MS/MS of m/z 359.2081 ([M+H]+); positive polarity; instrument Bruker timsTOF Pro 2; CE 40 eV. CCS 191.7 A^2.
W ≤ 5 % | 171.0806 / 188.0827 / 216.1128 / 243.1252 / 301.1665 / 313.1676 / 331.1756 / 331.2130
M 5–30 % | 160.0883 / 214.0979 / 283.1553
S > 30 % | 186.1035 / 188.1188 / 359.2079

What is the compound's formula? C19H26N4O3. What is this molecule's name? (1-{6-cyclopropyl-1,3-dimethyl-1H-pyrazolo[3,4-b]pyridine-4-carbonyl}-4-ethoxypyrrolidin-3-yl)methanol. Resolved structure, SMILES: CCOC1CN(C(=O)c2cc(C3CC3)nc3c2c(C)nn3C)CC1CO.
